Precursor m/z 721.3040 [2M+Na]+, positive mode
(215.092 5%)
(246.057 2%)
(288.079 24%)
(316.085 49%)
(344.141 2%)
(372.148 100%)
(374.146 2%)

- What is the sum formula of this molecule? C16H23N5O2S
- Instrument: Bruker timsTOF Pro 2
- CE: 40 eV
- CCS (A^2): 264.5
